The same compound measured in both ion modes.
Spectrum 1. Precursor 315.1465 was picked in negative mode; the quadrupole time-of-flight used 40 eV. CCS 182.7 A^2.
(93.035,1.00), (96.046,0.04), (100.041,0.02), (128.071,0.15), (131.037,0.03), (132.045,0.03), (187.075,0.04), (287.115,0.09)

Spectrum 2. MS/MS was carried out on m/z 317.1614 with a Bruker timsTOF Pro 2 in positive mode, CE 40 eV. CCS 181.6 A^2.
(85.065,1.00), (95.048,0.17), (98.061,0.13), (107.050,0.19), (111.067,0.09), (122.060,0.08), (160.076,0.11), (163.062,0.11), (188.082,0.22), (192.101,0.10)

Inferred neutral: 316.1538 from 315.1465 as [M-H]-; 316.1541 from 317.1614 as [M+H]+
Determine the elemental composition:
C16H20N4O3
Assign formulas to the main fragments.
from the [M+H]+ precursor, 188.082 C10H10N3O+; 107.050 C7H7O+; 98.061 C5H8NO+; 95.048 C6H7O+; 85.065 C5H9O+
Can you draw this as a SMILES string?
COC1(C(=O)NCc2nc(COc3ccccc3)n[nH]2)CCC1
